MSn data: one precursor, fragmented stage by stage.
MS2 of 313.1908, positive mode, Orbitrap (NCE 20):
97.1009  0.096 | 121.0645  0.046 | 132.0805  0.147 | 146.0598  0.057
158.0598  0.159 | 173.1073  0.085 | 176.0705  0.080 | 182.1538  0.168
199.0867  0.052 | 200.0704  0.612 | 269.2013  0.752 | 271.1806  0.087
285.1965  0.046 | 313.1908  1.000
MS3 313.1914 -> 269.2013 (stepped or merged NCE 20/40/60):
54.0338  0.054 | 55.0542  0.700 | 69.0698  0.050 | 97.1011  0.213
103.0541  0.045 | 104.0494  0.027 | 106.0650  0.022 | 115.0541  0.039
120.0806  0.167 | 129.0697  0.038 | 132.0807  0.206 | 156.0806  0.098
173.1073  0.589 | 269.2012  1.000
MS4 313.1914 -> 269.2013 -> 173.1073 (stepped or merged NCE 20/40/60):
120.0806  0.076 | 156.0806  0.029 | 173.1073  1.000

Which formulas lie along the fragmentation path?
C19H25N2O2+ -(CO2)-> C18H25N2+ -(C7H12)-> C11H13N2+
adduct: [M+H]+
formula: C19H24N2O2
smiles: O=C(CCc1conc1-c1ccccc1)NCC1CCCCC1
name: N-(CYCLOHEXYLMETHYL)-3-(3-PHENYL-1,2-OXAZOL-4-YL)PROPANAMIDE
